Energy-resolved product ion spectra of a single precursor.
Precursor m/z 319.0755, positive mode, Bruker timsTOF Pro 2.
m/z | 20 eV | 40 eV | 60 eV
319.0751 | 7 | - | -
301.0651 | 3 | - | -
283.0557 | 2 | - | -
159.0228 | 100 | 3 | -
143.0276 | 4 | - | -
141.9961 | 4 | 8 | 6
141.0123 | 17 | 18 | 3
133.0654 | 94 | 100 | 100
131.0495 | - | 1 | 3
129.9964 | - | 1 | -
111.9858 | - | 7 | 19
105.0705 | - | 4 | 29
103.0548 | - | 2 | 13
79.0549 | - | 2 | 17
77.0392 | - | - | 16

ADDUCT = [M+H]+
FRAGMENTS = 141.0123 C5H5N2OS+, 133.0654 C9H9O+, 111.9858 C4H2NOS+, 105.0705 C8H9+, 103.0548 C8H7+, 79.0549 C6H7+, 77.0392 C6H5+
FORMULA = C15H14N2O4S
SMILES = O=C(Cc1ccc2c(c1)CCO2)NCc1nc(C(=O)O)cs1
NAME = 2-{[2-(2,3-dihydro-1-benzofuran-5-yl)acetamido]methyl}-1,3-thiazole-4-carboxylic acid
